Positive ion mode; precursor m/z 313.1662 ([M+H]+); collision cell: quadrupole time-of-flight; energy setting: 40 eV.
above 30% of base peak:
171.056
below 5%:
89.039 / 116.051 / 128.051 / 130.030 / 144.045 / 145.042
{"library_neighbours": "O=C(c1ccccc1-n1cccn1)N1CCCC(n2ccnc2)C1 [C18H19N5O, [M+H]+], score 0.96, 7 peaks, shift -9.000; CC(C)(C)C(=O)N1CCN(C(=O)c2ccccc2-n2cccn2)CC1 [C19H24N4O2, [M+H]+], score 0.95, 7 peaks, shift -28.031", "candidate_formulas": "C17H20N4O2 (+1.0 ppm), C11H26Cl2N6 (-2.2 ppm), C14H24ClF3N2 (+2.9 ppm); 31 CHNOPSFCl formulas within 10 ppm", "formula": "C17H20N4O2", "fragments": "171.056 C10H7N2O+; 144.045 C9H6NO+; 116.051 C8H6N+", "smiles": "CC(=O)N1CCC(NC(=O)c2ccccc2-n2cccn2)CC1"}
